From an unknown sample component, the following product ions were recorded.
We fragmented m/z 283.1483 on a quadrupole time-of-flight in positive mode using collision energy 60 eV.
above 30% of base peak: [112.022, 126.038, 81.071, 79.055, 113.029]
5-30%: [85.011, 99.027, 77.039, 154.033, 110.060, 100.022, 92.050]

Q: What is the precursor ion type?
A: [M+H]+
Q: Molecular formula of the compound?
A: C14H22N2O2S
Q: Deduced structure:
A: Cc1ncsc1CCC(=O)N(C)C1CCC(O)CC1
